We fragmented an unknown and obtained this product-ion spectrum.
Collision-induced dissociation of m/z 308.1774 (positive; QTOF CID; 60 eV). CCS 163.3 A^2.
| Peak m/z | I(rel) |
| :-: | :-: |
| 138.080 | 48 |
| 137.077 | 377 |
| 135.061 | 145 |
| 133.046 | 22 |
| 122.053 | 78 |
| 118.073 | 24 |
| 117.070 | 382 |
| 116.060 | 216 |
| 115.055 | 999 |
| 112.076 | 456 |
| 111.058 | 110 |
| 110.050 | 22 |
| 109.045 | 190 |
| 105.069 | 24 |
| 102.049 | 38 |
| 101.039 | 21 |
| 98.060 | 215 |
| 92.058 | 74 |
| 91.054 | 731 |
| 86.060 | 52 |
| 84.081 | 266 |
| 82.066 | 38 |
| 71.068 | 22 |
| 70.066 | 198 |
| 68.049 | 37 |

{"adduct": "[M+H]+", "formula": "C16H22FN3O2", "name": "1-[2-(4-fluoro-2-methylphenyl)ethyl]-3-(1-methyl-6-oxopiperidin-3-yl)urea", "smiles": "Cc1cc(F)ccc1CCNC(=O)NC1CCC(=O)N(C)C1"}
